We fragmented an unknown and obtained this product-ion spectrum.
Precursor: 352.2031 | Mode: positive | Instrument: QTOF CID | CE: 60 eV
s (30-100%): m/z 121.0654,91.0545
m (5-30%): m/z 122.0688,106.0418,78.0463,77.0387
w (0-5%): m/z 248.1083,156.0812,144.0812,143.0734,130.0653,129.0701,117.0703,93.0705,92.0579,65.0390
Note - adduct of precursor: [M+H]+. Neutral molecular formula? C21H25N3O2. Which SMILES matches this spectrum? COc1cccc(CN(C)CC(=O)NCCc2c[nH]c3ccccc23)c1.
